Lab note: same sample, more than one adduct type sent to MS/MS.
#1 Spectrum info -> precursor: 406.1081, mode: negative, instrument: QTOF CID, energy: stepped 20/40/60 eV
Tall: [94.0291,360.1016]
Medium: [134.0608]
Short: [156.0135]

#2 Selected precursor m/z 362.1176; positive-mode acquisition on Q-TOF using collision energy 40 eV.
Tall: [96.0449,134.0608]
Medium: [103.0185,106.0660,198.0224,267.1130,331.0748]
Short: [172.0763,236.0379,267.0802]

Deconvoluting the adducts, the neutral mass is 361.1099 from 406.1081 as [M+HCOO]-; 361.1103 from 362.1176 as [M+H]+.
Which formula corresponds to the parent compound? C17H19N3O4S. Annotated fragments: from the [M+H]+ precursor, 198.0224 C8H8NO3S+; 134.0608 C8H8NO+; 106.0660 C7H8N+; 103.0185 C7H3O+; 96.0449 C5H6NO+. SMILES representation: CNC(=O)c1ccc(S(=O)(=O)N2CCC(Oc3cccnc3)C2)cc1.
